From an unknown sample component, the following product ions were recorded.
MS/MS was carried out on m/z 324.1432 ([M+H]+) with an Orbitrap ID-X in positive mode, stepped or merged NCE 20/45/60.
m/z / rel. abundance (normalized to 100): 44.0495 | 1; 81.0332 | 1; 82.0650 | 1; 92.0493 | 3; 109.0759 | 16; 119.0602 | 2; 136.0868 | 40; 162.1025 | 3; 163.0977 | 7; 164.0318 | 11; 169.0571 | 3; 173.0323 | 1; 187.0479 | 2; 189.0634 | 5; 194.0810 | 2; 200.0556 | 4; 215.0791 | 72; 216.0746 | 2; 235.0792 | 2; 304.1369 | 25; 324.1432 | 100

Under [M+H]+, neutral M equals 324.1432 - 1.0073 = 323.1359 Da.
Of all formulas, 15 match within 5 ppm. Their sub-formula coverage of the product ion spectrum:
C10H22N5O5P +0.2 ppm, 74%
C15H16F3N5 +0.4 ppm, 93%
C10H22FN7S2 -0.9 ppm, 85%
C9H18FN7O5 +1.8 ppm, 88%
C12H17F4N5O -3.1 ppm, 86%
The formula C15H16F3N5 best accounts for the observed fragments, at +0.4 ppm and RDBE 9.
Annotated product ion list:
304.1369 C15H16F2N5+, loss of hydrogen fluoride (FH)
215.0791 C10H10F3N2+, loss of C5H7N3
200.0556 C9H7F3N2+, loss of C6H10N3
189.0634 C8H8F3N2+, loss of C7H9N3
163.0977 C8H11N4+, loss of C7H6F3N
162.1025 C9H12N3+, loss of C6H5F3N2
136.0868 C7H10N3+, loss of C8H7F3N2
Structural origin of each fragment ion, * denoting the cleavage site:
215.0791 *CCN(CC*)c1ccc(C(F)(F)F)cn1
163.0977 *c1cncnc1N1CCN(*)CC1
Verdict: Cc1cncnc1N1CCN(c2ccc(C(F)(F)F)cn2)CC1 (formula C15H16F3N5).
